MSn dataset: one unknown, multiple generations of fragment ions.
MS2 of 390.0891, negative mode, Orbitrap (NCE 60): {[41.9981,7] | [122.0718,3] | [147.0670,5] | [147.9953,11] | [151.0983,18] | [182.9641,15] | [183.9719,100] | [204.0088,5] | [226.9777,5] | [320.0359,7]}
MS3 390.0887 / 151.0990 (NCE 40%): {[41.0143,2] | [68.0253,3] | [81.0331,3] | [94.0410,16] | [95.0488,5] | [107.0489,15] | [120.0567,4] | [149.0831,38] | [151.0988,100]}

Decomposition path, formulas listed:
C18H18Cl2N5O-, minus C11H7Cl2NO gives C7H11N4-
Precursor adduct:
[M-H]-
Which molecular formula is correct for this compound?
C18H19Cl2N5O
Annotation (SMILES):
CCn1cnnc1C1CCN(C(=O)c2cc3c(Cl)c(Cl)ccc3[nH]2)CC1
